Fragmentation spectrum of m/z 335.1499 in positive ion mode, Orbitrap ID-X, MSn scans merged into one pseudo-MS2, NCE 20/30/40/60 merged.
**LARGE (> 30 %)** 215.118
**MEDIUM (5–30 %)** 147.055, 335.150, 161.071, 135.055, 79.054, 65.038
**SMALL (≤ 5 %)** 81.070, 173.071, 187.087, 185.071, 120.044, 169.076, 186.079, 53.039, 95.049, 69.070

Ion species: [M+H]+
Exact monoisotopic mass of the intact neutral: 334.1430
Write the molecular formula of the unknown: C19H18N4O2
Give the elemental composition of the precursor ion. C19H19N4O2+
Annotate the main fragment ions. 215.118 C13H15N2O+, 161.071 C9H9N2O+, 147.055 C8H7N2O+, 135.055 C7H7N2O+, 79.054 C6H7+
Report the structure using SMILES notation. N#Cc1ccnc(OCC2CCN(c3nc4ccccc4o3)CC2)c1
Assigned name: 2-{[1-(1,3-benzoxazol-2-yl)piperidin-4-yl]methoxy}pyridine-4-carbonitrile
